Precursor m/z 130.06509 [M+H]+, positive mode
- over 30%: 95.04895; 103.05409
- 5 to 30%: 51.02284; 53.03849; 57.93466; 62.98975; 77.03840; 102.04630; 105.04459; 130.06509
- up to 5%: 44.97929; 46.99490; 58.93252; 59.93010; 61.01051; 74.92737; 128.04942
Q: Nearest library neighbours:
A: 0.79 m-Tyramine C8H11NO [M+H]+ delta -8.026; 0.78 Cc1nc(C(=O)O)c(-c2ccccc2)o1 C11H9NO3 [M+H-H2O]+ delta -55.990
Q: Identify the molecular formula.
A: C9H7N
Q: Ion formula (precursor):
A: C9H8N+
Q: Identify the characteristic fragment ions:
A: 77.03840 = phenyl
Q: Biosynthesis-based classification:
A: Alkaloids / Tyrosine alkaloids
Q: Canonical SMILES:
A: c1ccc2cnccc2c1
Q: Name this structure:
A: Isoquinoline
Q: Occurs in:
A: Saccharina japonica, Lonicera japonica
Q: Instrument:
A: Orbitrap ID-X
Q: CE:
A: NCE 75%
